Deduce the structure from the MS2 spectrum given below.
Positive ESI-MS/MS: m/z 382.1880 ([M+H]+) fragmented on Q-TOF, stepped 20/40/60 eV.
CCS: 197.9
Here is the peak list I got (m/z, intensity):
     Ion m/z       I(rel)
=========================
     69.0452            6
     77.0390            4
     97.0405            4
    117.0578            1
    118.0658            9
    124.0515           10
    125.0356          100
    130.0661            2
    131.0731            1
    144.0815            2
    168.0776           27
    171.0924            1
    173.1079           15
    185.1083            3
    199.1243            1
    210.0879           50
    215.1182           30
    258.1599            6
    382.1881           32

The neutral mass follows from [M+H]+ as 382.1880 - 1.0073 = 381.1807 Da.
60 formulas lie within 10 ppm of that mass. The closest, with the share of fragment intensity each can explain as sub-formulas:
C17H24FN5O4 -1.3 ppm, 100%
C20H23N5O3 +1.7 ppm, 100%
C18H28N3O4P -2.7 ppm, 100%
C19H28ClN3O3 -3.1 ppm, 100%
C15H24ClN9O +3.9 ppm, 100%
Parsimony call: C20H23N5O3 (+1.7 ppm, RDBE 12) beats C17H24FN5O4, which covers the fragments equally but needs more heteroatom kinds.
Major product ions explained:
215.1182 C13H15N2O+, loss of C7H9N3O2
210.0879 C9H12N3O3+, loss of C11H12N2
173.1079 C11H13N2+, loss of C9H11N3O3
168.0776 C7H10N3O2+, loss of C13H14N2O
125.0356 C5H5N2O2+, loss of C15H19N3O
Fragment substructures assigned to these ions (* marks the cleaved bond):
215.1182 *OCC(*)c1c(C)nn(-c2ccccc2)c1C
210.0879 *C1COCCN1C(=O)c1cn(C)c(=O)[nH]1
173.1079 *c1c(C)nn(-c2ccccc2)c1C
168.0776 *CCN(*)C(=O)c1cn(C)c(=O)[nH]1
The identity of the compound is c1(C(=O)N2CCOCC2c2c(C)nn(-c3ccccc3)c2C)cn(C)c(=O)[nH]1, formula C20H23N5O3.
